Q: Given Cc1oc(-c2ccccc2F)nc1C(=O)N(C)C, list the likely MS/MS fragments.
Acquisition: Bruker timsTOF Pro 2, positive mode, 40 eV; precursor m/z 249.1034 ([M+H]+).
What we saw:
strong (>30%): 134.040 [C8H5FN+]
medium (5-30%): 162.035 [C9H5FNO+] 204.046 [C11H7FNO2+] 107.029
weak (<5%): 176.051 [C10H7FNO+]
